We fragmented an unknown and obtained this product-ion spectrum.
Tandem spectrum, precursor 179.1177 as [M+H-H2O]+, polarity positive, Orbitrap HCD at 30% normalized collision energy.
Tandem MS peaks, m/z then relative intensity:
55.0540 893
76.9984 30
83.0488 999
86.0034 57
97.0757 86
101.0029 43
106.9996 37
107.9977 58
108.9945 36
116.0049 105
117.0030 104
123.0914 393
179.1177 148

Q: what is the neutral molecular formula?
C10H16N2O2
Structure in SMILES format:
CC(C(C)C(=O)O)n1nc(C)cc1C
